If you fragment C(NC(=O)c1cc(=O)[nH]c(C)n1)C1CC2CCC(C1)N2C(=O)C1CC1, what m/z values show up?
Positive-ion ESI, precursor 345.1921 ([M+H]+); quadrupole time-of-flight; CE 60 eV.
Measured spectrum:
Intense, >30%: 124.112 [C8H14N+]
Moderate, 5-30%: 79.054 [C6H7+], 91.054 [C7H7+], 95.086 [C7H11+], 107.086 [C8H11+], 109.040 [C5H5N2O+], 137.035 [C6H5N2O2+]
Faint, <5%: 68.013 [C3H2NO+], 68.050 [C4H6N+], 69.033 [C4H5O+], 77.039 [C6H5+], 81.070 [C6H9+], 82.065 [C5H8N+], 105.070 [C8H9+], 154.061 [C6H8N3O2+], 166.061 [C7H8N3O2+]
